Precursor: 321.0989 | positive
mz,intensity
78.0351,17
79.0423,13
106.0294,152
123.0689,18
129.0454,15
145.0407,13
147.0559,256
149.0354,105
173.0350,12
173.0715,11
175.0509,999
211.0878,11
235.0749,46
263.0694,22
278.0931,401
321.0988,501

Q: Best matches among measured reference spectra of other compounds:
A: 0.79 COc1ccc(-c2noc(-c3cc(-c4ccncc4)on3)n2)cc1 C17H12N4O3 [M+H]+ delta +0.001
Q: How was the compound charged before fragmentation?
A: [M+H]+
Q: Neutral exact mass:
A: 320.0909
Q: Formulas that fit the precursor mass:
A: C14H21FO3S2 (0.0 ppm), C17H12N4O3 (+2.1 ppm), C9H16N6O5S (+4.2 ppm), C17H12F4N2 (-6.4 ppm); 72 CHNOPSFCl formulas within 10 ppm
Q: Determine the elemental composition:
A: C17H12N4O3
Q: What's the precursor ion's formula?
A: C17H13N4O3+
Q: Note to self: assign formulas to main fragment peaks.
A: 175.0509 C9H7N2O2+; 147.0559 C8H7N2O+
Q: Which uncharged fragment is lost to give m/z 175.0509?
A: C8H6N2O
Q: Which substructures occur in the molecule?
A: methoxy; benzene ring; pyridine
Q: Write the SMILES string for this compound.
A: COc1ccc(-c2noc(-c3cc(-c4cccnc4)on3)n2)cc1
Q: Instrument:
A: Bruker timsTOF Pro 2
Q: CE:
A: 20 eV
Q: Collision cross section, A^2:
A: 191.0
